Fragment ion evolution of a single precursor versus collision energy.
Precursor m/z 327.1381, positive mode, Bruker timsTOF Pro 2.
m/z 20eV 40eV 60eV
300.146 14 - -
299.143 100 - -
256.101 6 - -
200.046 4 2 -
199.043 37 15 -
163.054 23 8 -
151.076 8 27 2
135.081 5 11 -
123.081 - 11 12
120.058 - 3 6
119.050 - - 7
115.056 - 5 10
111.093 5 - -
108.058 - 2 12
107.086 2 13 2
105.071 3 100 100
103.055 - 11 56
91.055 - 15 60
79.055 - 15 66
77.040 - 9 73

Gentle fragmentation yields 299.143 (C14H23N2O3S+) as the main ion, while stronger fragmentation makes 105.071 (C8H9+) the main ion.
{"adduct": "[M+H]+", "fragments": "299.143 C14H23N2O3S+; 199.043 C9H11O3S+; 135.081 C9H11O+; 123.081 C8H11O+; 115.056 C9H7+; 107.086 C8H11+; 105.071 C8H9+; 103.055 C8H7+", "formula": "C15H22N2O4S", "smiles": "COc1cc(C)cc(C)c1S(=O)(=O)N1CCCNC(=O)C1C", "name": "4-(2-methoxy-4,6-dimethylbenzenesulfonyl)-3-methyl-1,4-diazepan-2-one"}
